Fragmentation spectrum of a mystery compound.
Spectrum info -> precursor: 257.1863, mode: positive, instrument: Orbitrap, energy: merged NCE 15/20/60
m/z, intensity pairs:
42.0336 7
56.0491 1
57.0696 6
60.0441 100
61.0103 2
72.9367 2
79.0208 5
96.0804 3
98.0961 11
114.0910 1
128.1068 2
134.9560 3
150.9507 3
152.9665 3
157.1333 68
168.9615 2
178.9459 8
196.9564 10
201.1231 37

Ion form [M+H]+; neutral M computed as 257.1863 - 1.0073 = 256.1790.
Unique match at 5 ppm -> C13H24N2O3 (+1.3 ppm, RDBE = 3)
Fragments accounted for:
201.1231 C9H17N2O3+, loss of butene (C4H8)
157.1333 C8H17N2O+, loss of a Boc group, as isobutene + CO2 (C5H8O2)
98.0961 C6H12N+, loss of C7H13NO3
60.0441 C2H6NO+, loss of C11H19NO2
57.0696 C4H9+, loss of C9H16N2O3; butyl cation
42.0336 C2H4N+, loss of C11H21NO3
Fragmentation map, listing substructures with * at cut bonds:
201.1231 *OC(=O)N1CCC2(CC1)CC(N)CO2
157.1333 *N1CCC2(CC1)CC(N)CO2
60.0441 *OCC(*)N
57.0696 *C(C)(C)C
Verdict: CC(C)(C)OC(=O)N1CCC2(CC1)CC(N)CO2 (formula C13H24N2O3).
